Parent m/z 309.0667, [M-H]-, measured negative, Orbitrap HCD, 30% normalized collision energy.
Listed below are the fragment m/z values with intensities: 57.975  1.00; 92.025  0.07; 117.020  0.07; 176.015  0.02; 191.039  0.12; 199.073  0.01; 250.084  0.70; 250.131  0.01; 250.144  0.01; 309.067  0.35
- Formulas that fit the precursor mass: C13H10N8S (-3.0 ppm), C8H18F3N2O3PS (+3.8 ppm), C9H12F2N4O6 (+4.8 ppm); 34 CHNOPSFCl formulas within 5 ppm
- Suggest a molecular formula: C13H10N8S
- Assign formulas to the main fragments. 191.039 C8H7N4S-, 117.020 C5HN4-, 92.025 C4H2N3-
- Best-matching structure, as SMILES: Cn1c(Sc2ncc(C#N)c(N)n2)nnc1-c1ccncc1
